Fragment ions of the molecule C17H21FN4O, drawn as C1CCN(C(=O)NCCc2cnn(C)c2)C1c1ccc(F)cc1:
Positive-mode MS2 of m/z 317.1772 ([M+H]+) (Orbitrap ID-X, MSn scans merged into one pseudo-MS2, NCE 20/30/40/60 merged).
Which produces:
strong (>30%): 109.0447 149.0759 192.0819
medium (5-30%): 69.0333 70.0649 83.0291 109.0758 126.1024 129.0696 134.0525 147.0602 166.1027 210.0927 317.1772
weak (<5%): 57.0135 123.0239 128.0619 133.0447 152.0817 164.0870
